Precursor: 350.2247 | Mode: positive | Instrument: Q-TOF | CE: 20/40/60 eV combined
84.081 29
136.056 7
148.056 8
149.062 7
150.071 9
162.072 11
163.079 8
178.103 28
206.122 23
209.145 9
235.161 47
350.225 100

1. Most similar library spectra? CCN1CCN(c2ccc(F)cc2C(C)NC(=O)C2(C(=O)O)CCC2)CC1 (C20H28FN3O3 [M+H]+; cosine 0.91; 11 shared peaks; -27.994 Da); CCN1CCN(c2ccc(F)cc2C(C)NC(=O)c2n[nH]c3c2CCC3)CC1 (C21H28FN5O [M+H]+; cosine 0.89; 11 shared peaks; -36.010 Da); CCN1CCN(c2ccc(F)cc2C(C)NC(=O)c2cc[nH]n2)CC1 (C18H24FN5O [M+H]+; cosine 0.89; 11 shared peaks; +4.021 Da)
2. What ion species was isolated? [M+H]+
3. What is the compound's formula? C19H28FN3O2
4. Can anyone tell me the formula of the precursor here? C19H29FN3O2+
5. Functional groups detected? amide, tertiary amine, aniline nitrogen, benzene ring, piperazine, aryl fluoride
6. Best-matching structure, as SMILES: CCN1CCN(c2ccc(F)cc2C(C)NC(=O)C2CCCO2)CC1
